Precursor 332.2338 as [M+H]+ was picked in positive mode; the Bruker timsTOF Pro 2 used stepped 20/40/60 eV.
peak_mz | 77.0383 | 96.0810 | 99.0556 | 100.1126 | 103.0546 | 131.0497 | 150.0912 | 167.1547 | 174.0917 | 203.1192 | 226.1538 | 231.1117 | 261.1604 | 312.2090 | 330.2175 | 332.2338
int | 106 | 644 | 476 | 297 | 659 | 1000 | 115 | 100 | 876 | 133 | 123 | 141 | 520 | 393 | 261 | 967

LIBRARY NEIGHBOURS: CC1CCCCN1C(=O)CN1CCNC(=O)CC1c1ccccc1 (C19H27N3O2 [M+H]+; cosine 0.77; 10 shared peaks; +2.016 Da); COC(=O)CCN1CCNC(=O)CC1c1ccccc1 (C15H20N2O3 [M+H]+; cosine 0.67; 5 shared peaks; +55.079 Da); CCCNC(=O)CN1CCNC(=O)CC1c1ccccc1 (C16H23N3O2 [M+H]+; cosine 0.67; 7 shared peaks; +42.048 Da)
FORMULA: C19H29N3O2
FRAGMENTS: 261.1604 C15H21N2O2+, 174.0917 C11H12NO+, 131.0497 C9H7O+, 103.0546 C8H7+, 96.0810 C6H10N+
DIAGNOSTIC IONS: 77.0383 = phenyl
SMILES: COc1ccc(C)cc1NC(=O)CN1CCCC1CN1CCCC1
